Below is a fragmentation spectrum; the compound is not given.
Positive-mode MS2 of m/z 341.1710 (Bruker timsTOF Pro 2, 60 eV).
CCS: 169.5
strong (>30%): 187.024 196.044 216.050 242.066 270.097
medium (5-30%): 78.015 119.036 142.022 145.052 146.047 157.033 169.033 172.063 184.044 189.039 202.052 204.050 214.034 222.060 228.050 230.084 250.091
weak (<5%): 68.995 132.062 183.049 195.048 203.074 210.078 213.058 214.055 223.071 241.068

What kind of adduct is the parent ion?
[M+H]+
Exact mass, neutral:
340.1623
What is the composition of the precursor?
C15H20F3N6+
Major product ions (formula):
270.097 C11H11F3N5+; 242.066 C9H7F3N5+; 228.050 C8H5F3N5+; 222.060 C9H6F2N5+; 216.050 C7H5F3N5+; 196.044 C7H4F2N5+; 187.024 C6H2F3N4+; 119.036 C5H3N4+
The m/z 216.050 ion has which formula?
C7H5F3N5+
What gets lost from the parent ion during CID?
C4H9N (pyrrolidine) to 270.097
Formula:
C15H19F3N6
RDBE:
8
Can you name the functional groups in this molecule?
tertiary amine; aniline nitrogen; pyrrolidine; imidazole; pyrimidine; trifluoromethyl
Translate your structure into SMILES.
FC(F)(F)c1nc(N2CCCC2CN2CCCC2)c2nc[nH]c2n1
